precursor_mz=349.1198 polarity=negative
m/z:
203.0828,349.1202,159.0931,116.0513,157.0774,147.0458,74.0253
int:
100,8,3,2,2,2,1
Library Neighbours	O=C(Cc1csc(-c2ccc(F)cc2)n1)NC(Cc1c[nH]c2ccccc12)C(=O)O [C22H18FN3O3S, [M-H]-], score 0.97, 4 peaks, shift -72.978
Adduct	[M-H]-
Candidate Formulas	C20H18N2O4 (+1.2 ppm), C15H21F3N2O2S (-1.4 ppm), C10H16F2N8O4 (+2.3 ppm), C10H16F6N6O (-5.4 ppm), C13H23FN4O2S2 (+6.9 ppm); 88 CHNOPSFCl formulas within 10 ppm
Formula	C20H18N2O4
Rdbe	13
Name	2-[(2,3-dihydro-1-benzofuran-3-yl)formamido]-3-(1H-indol-3-yl)propanoic acid
Smiles	O=C(O)C(Cc1c[nH]c2ccccc12)NC(=O)C1COc2ccccc21
Instrument	Bruker timsTOF Pro 2
Collision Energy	20 eV
Ccs	179.5
